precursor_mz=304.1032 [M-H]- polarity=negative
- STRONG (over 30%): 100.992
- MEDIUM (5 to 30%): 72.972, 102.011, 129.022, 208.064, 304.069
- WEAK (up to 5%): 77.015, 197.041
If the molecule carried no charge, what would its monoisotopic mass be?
305.1106
Formulas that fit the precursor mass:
C13H18ClF2N3O (-0.6 ppm), C10H21F2NO5S (-1.2 ppm), C6H15ClF3N9 (+4.5 ppm); 36 CHNOPSFCl formulas within 10 ppm
Which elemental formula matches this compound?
C13H18ClF2N3O
Annotated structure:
CCn1ncc(Cl)c1C(=O)NC1(C(F)F)CCCCC1
Instrument:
Bruker timsTOF Pro 2
CE:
40 eV
Collision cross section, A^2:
162.5
